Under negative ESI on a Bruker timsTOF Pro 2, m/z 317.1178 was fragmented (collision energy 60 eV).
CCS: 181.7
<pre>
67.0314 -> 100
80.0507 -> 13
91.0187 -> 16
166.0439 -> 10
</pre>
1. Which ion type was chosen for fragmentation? [M-H]-
2. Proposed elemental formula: C16H19ClN4O
3. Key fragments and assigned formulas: 166.0439 C9H9ClN-; 80.0507 C5H6N-; 67.0314 C3H3N2-
4. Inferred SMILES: Cc1ccc(Cl)cc1N1CCC(CNC(=O)c2cc[nH]n2)C1
